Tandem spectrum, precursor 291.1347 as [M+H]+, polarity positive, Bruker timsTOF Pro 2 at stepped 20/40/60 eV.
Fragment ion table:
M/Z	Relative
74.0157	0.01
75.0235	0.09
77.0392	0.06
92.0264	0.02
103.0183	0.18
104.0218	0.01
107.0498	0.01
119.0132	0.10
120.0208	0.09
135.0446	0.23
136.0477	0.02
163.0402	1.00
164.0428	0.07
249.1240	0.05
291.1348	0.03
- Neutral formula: C15H18N2O4
- Please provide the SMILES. COC(=O)c1ccc(C(=O)N2CCN(C(C)=O)CC2)cc1
- Identity: methyl 4-(4-acetylpiperazine-1-carbonyl)benzoate
